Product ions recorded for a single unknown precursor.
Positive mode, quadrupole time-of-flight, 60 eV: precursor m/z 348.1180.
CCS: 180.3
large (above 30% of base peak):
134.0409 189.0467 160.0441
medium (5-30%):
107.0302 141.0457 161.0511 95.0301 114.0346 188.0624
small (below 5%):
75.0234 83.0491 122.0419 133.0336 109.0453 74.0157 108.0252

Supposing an [M+H]+ ion, M works out to 348.1180 - 1.0073 = 347.1107 Da.
Formula: C17H18FN3O2S, +1.0 ppm, RDBE 10 (one of 77 candidates at 10 ppm).
Interpreting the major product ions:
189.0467 C10H6FN2O+, loss of C7H13NOS
188.0624 C10H7FN3+, loss of C7H12O2S
161.0511 C9H6FN2+, loss of C8H13NO2S
160.0441 C6H10NO2S+, loss of C11H9FN2
95.0301 C6H4F+, loss of C11H15N3O2S
75.0234 C6H3+, loss of C11H16FN3O2S
This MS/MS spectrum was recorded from O=C(c1ccn(-c2ccc(F)cc2)n1)N1CCSC2COCCC21, which has the formula C17H18FN3O2S.
